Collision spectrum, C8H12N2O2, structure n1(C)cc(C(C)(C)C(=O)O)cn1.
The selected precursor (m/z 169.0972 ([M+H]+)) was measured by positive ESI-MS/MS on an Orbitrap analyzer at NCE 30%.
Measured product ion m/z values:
| m/z | rel. int. | ion |
|---|---|---|
| 59.049 | 11 | C3H7O+ |
| 83.060 | 41 | C4H7N2+ |
| 87.044 | 2 | C4H7O2+ |
| 95.060 | 3 | C5H7N2+ |
| 123.091 | 100 | C7H11N2+ |
| 151.086 | 3 | C8H11N2O+ |
| 169.097 | 41 | C8H13N2O2+ |
